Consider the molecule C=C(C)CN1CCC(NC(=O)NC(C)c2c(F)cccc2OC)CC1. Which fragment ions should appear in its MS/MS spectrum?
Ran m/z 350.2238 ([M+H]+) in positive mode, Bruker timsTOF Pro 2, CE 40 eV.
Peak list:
84.0808 9
103.0543 7
110.0966 5
125.0714 10
136.1124 5
138.1284 100
153.0717 56
181.1344 29
CCS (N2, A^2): 183.2
